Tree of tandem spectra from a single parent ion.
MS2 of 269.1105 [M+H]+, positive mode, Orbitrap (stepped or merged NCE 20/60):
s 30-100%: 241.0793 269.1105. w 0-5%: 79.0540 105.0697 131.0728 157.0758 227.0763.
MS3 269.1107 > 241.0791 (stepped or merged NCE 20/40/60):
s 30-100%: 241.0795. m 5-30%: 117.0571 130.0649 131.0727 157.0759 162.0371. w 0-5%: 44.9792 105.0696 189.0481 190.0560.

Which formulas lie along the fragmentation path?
C16H17N2S+ -(C2H4)-> C14H13N2S+
- Elemental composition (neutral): C16H16N2S
- Compound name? Pifithrin-Beta
- Give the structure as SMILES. Cc1ccc(-c2cn3c4c(sc3n2)CCCC4)cc1
